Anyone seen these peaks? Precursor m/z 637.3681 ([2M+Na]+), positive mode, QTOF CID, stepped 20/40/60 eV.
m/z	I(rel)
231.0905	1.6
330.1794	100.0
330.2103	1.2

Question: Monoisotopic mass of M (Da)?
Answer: 307.1896
Question: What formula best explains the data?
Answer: C16H25N3O3
Question: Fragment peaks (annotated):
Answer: 330.1794 C16H25N3NaO3+
Question: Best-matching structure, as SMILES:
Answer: C1CCN(CCNC(=O)CNC(=O)c2ccoc2C)C(C)C1
Question: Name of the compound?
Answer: 2-[(2-methylfuran-3-yl)formamido]-N-[2-(2-methylpiperidin-1-yl)ethyl]acetamide
